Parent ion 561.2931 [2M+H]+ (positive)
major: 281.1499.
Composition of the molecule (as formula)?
C14H20N2O4
MS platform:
Bruker timsTOF Pro 2
CE:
20 eV
CCS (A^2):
220.4
